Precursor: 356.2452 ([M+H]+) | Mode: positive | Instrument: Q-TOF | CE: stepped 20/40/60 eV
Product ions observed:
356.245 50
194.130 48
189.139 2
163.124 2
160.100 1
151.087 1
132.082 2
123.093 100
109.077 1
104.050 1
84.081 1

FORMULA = C20H29N5O
GROUPS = amide; tertiary amine; aniline nitrogen; benzene ring; piperazine; pyrazole
NAME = N-[2-(4-phenylpiperazin-1-yl)ethyl]-2-(1,3,5-trimethyl-1H-pyrazol-4-yl)acetamide
SMILES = Cc1nn(C)c(C)c1CC(=O)NCCN1CCN(c2ccccc2)CC1
